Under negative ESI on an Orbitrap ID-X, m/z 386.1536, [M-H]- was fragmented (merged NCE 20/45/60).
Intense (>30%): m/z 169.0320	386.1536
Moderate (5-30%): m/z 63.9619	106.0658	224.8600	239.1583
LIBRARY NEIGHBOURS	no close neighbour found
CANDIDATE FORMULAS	C16H29F3NO2PS (0.0 ppm), C19H27ClFNO4 (-1.0 ppm), C13H22FN9O2S (+2.0 ppm), C20H25N3O3S (-2.0 ppm); 50 CHNOPSFCl formulas within 5 ppm
FORMULA	C20H25N3O3S
GROUPS	amide; aniline nitrogen; sulfonamide; benzene ring; piperazine
SMILES	Cc1ccc(C)c(S(=O)(=O)NCC(=O)N2CCN(c3ccccc3)CC2)c1
